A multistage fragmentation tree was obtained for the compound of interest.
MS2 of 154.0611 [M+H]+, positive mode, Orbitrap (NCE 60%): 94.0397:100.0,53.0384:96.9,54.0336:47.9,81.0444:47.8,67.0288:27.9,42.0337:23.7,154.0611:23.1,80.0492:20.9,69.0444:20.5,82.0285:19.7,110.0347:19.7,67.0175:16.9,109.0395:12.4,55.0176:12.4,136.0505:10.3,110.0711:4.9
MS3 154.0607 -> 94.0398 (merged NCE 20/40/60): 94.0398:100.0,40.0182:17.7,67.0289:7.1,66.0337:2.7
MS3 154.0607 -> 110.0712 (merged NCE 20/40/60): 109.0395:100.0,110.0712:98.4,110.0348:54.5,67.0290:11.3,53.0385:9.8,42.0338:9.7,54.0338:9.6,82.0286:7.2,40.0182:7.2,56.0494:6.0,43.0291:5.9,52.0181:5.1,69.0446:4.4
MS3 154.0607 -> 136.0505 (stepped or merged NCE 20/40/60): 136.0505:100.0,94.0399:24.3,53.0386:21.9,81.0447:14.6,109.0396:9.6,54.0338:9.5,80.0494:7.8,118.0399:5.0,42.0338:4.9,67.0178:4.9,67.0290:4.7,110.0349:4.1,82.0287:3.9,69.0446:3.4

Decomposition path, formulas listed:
C6H8N3O2+ -(C2H4O2)-> C4H4N3+
C6H8N3O2+ -(CO2)-> C5H8N3+
C6H8N3O2+ -(H2O)-> C6H6N3O+
Formula	C6H7N3O2
Smiles	O=C(O)c1cnn2c1NCC2
